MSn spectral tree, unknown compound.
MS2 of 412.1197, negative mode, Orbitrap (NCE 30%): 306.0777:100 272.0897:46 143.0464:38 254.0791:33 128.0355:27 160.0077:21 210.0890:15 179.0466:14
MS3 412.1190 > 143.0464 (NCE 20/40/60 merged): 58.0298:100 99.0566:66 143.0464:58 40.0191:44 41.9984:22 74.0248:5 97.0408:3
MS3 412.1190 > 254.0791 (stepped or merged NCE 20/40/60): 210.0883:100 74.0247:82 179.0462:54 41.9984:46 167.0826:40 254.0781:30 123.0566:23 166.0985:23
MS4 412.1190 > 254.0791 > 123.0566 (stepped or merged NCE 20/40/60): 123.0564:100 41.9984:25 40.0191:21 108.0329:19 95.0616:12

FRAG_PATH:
C17H22N3O7S- -(C12H15NO4S)-> C5H7N2O3-
C17H22N3O7S- -(C7H10O2S)-> C10H12N3O5- -(C4H5NO4)-> C6H7N2O-
1. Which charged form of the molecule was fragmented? [M-H]-
2. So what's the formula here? C17H23N3O7S
3. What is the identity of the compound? S-(4-Hydroxybenzyl)glutathione
4. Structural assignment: NC(CCC(=O)NC(CSCc1ccc(O)cc1)C(=O)NCC(=O)O)C(=O)O
